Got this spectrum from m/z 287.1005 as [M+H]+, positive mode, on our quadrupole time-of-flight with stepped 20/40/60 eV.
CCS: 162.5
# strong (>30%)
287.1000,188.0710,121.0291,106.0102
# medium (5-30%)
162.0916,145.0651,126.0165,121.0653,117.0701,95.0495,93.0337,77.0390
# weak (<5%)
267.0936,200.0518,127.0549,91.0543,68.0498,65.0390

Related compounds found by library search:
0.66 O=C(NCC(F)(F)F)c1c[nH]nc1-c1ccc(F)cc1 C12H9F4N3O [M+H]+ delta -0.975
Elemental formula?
C13H13F3N2O2
Q: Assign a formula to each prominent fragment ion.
188.0710 C11H10NO2+, 162.0916 C10H12NO+, 121.0291 C7H5O2+, 106.0102 C3H2F2NO+, 95.0495 C6H7O+
Structural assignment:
c1(C(=O)NCC(F)(F)F)ccc(OCCCC#N)cc1
